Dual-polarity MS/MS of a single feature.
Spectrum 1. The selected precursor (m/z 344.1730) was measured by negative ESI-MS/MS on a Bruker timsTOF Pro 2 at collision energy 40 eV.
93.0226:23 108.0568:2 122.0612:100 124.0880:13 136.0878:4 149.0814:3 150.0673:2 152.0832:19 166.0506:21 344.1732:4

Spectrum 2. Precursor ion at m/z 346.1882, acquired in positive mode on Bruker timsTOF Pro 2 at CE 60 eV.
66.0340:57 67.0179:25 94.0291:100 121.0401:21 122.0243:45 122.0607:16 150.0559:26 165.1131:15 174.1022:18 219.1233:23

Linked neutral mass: 345.1803 from 344.1730 as [M-H]-; 345.1809 from 346.1882 as [M+H]+
FORMULA: C17H23N5O3
FRAGMENTS: from the [M-H]- precursor, 152.0832 C7H10N3O-; 136.0878 C7H10N3-; 124.0880 C6H10N3-; 122.0612 C7H8NO-
SMILES: CCOc1cc(C(=O)N2CCOC(c3nc(C(C)C)n[nH]3)C2)ccn1
